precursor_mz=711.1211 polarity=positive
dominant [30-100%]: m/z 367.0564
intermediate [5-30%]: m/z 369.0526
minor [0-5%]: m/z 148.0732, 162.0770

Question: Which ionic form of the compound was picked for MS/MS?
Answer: [2M+Na]+
Question: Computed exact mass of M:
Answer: 344.0665
Question: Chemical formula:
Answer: C14H17FN2O3S2
Question: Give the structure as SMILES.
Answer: O=C(C1CSCN1S(=O)(=O)c1ccccc1F)N1CCCC1
Question: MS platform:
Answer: Bruker timsTOF Pro 2
Question: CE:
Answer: 60 eV
Question: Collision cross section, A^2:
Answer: 254.1
